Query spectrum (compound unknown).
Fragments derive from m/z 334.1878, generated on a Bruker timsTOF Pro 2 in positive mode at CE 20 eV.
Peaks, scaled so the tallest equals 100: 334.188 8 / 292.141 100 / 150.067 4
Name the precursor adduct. [M+H]+. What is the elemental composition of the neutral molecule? C16H23N5O3. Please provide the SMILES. CC(C)Oc1ccnc(N2CC(N3CC(C(=O)NC)CC3=O)C2)n1. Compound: N-methyl-5-oxo-1-{1-[4-(propan-2-yloxy)pyrimidin-2-yl]azetidin-3-yl}pyrrolidine-3-carboxamide.
